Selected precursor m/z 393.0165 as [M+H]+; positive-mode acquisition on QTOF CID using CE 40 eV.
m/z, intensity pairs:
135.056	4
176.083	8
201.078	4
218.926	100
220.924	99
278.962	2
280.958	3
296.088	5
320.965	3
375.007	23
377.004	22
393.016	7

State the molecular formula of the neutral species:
C16H11BrF2N4O
Structural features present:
amide, benzene ring, aryl fluoride, aryl bromide
Resolved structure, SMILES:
c1(-n2nc(C)nc2NC(=O)c2c(F)cc(Br)cc2F)ccccc1
Q: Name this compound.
4-bromo-2,6-difluoro-N-(3-methyl-1-phenyl-1H-1,2,4-triazol-5-yl)benzamide
